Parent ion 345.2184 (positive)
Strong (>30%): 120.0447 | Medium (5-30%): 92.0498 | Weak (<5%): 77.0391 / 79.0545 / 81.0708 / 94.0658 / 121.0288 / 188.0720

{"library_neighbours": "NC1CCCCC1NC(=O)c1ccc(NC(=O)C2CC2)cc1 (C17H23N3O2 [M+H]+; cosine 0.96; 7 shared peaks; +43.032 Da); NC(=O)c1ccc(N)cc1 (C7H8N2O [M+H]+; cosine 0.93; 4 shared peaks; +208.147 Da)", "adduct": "[M+H]+", "formula": "C20H28N2O3", "precursor_ion": "C20H29N2O3+", "fragments": "120.0447 C7H6NO+; 94.0658 C6H8N+; 92.0498 C6H6N+", "smiles": "CC(C)OC1CCC(NC(=O)c2ccc(NC(=O)C3CC3)cc2)CC1", "name": "4-cyclopropaneamido-N-[4-(propan-2-yloxy)cyclohexyl]benzamide", "instrument": "Bruker timsTOF Pro 2", "collision_energy": "60 eV"}
